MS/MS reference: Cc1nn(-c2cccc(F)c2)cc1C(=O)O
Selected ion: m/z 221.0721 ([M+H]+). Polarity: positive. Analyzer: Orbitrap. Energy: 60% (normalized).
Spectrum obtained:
42.0339:374 75.0230:104[C6H3+] 83.0293:134 89.0388:135 103.0545:161 104.0497:83 107.0294:105 109.0451:999[C7H6F+] 113.0400:293 122.0404:103 123.0357:254 124.0561:100 130.0655:111 134.0405:176 135.0483:410 148.0562:85 162.0366:124
